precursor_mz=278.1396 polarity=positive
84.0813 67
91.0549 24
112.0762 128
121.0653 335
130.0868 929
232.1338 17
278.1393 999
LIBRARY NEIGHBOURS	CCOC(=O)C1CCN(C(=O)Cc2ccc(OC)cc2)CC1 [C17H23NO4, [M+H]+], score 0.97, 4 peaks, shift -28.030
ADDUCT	[M+H]+
NEUTRAL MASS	277.1314
FORMULA	C15H19NO4
FRAGMENTS	130.0868 C6H12NO2+, 121.0653 C8H9O+, 112.0762 C6H10NO+
SMILES	COc1ccccc1CC(=O)N1CCC(C)(C(=O)O)C1
INSTRUMENT	Bruker timsTOF Pro 2
COLLISION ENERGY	20 eV
CCS	161.3
